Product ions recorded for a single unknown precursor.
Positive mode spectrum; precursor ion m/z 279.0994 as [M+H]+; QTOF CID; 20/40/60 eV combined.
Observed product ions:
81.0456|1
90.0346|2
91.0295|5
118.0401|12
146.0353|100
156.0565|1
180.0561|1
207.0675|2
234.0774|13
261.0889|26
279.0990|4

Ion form [M+H]+; neutral M computed as 279.0994 - 1.0073 = 278.0921.
Formula: C14H10N6O, +1.9 ppm, RDBE 13 (one of 34 candidates at 10 ppm).
Observed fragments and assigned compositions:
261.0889 C14H9N6+, loss of water (H2O)
146.0353 C7H4N3O+, loss of C7H7N3
118.0401 C6H4N3+, loss of C8H7N3O
Fragmentation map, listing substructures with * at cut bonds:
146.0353 *C(=O)c1cnn2cccnc12
118.0401 *c1cnn2cccnc12
Taken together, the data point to c12[nH]ncc1cccc2NC(=O)c1cnn2cccnc12 (C14H10N6O).
